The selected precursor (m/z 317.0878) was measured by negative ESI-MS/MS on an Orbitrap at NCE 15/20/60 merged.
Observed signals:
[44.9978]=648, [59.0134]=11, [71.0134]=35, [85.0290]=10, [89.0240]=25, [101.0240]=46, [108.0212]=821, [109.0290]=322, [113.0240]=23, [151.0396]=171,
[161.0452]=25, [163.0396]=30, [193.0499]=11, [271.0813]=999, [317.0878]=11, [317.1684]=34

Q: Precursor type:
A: [M+HCOO]-
Q: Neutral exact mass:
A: 272.0896
Q: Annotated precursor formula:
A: C13H17O9-
Q: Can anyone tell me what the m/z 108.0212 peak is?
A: C6H4O2-
Q: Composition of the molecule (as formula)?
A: C12H16O7
Q: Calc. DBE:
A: 5
Q: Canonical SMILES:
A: OCC1OC(Oc2ccc(O)cc2)C(O)C(O)C1O
Q: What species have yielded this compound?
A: Arctostaphylos uva-ursi, Pyrus communis, Viburnum dilatatum and 44 more
